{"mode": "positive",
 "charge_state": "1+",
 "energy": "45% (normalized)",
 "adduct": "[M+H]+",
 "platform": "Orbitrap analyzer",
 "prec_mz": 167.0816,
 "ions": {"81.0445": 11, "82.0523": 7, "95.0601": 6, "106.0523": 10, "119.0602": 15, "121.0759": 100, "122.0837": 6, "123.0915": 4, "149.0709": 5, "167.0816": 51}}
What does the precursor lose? H2O (water) to 149.0709, CH2O2 (formic acid (or H2O + CO)) to 121.0759
Predicted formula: C8H10N2O2
Elucidated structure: n1ccn2c1CC(C(=O)O)CC2
